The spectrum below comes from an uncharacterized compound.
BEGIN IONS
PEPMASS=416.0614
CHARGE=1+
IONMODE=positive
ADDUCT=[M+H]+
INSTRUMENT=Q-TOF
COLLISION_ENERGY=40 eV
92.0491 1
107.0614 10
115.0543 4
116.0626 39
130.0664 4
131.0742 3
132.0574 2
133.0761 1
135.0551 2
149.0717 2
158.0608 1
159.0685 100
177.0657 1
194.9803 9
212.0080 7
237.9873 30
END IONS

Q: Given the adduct [M+H]+, what is the neutral mass? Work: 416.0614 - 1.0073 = 415.0541 Da.
The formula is C19H18BrN3O3 (+2.3 ppm, RDBE 12).
Given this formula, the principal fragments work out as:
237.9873 C10H9BrNO+, loss of C9H10N2O2
194.9803 C9H8Br+, loss of C10H11N3O3
159.0685 C10H9NO+, loss of C9H10BrN2O2
116.0626 C9H8+, loss of C10H11BrN3O3
107.0614 C6H7N2+, loss of C13H12BrNO3
Everything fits CC(=O)Nc1ccc(NC(=O)C(=O)N2CCc3cc(Br)ccc3C2)cc1, a C19H18BrN3O3 molecule.
